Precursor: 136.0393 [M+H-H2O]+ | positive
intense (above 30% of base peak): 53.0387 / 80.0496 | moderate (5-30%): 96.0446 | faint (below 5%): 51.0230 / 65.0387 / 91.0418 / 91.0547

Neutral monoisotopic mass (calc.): 153.0426. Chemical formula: C7H7NO3. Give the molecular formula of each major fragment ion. 96.0446 C5H6NO+, 91.0418 C6H5N+, 80.0496 C5H6N+. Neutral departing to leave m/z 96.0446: C2O. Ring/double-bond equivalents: 5. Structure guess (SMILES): Cc1cc[nH]c(=O)c1C(=O)O. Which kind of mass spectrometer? Orbitrap ID-X. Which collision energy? NCE 45.
